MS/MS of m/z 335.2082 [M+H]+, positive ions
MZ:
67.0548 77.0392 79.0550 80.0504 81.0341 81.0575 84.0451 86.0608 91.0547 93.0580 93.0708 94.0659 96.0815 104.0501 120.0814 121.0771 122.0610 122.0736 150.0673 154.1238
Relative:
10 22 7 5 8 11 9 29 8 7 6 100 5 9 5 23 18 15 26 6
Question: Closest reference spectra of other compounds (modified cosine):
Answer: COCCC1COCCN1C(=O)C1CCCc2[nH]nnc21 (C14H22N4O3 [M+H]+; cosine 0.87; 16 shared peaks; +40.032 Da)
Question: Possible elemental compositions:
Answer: C17H26N4O3 (+1.3 ppm), C15H28F2N4S (+1.9 ppm), C10H23FN10O2 (+5.9 ppm), C15H23FN8 (-6.1 ppm); 20 CHNOPSFCl formulas within 10 ppm
Question: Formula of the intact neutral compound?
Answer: C17H26N4O3
Question: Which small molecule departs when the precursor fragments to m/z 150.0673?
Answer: C10H19NO2
Question: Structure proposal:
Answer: COC1CCCC1C1COCCN1C(=O)C1CCCc2[nH]nnc21
Question: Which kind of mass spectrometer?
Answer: Bruker timsTOF Pro 2
Question: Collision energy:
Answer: 60 eV
Question: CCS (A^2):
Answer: 178.1
